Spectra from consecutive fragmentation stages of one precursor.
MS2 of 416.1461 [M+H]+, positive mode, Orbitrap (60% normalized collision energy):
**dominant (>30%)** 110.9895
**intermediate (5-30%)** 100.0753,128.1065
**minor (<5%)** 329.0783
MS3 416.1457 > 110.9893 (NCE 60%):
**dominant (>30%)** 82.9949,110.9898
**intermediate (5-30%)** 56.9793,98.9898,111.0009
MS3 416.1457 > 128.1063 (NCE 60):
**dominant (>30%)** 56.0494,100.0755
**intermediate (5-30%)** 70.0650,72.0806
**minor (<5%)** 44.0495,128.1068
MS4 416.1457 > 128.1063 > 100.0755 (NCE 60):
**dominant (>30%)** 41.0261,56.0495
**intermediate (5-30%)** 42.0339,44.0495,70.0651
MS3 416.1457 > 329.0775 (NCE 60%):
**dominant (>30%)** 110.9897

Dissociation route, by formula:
C21H26N3O2S2+ -(C16H23N3OS)-> C5H3OS+
C21H26N3O2S2+ -(C14H12N2OS2)-> C7H14NO+ -(C2H4)-> C5H10NO+
C21H26N3O2S2+ -(C4H9NO)-> C17H17N2OS2+
- What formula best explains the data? C21H25N3O2S2
- Write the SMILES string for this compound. CCc1ccc2nc(N(CCCN3CCOCC3)C(=O)c3cccs3)sc2c1
